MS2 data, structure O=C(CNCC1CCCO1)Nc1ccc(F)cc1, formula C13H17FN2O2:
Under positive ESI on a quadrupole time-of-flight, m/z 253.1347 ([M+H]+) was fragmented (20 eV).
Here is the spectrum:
{"peak_mz": [70.065,85.065,114.092,253.135], "abundance": [175,55,1000,178], "ion": ["C4H8N+","C5H9O+","C6H12NO+","C13H18FN2O2+"]}
Collision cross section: 161.7
